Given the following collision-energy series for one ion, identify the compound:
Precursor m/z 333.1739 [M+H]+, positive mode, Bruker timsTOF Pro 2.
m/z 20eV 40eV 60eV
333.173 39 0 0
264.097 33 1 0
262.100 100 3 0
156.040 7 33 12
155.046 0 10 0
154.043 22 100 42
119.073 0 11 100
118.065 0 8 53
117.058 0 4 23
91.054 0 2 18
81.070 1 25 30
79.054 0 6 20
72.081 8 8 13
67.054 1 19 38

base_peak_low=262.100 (C15H17ClNO+); base_peak_high=119.073 (C8H9N+)
Q: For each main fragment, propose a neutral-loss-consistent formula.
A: 262.100 C15H17ClNO+, 154.043 C8H9ClN+, 119.073 C8H9N+, 118.065 C8H8N+, 117.058 C8H7N+, 91.054 C7H7+, 81.070 C6H9+, 79.054 C6H7+
Q: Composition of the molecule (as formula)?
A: C19H25ClN2O
Q: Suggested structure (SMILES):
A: O=C(CC1C=CCC1)NCC(c1cccc(Cl)c1)N1CCCC1
